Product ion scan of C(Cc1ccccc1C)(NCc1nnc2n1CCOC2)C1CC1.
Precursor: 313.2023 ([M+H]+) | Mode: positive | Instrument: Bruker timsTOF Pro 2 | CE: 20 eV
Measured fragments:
Small (0-5%): 188.1437
Medium (5-30%): 284.1766 / 159.1174 / 138.0668 / 126.0667 / 105.0705
Large (30-100%): 313.2031 / 155.0934
Collision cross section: 175.0
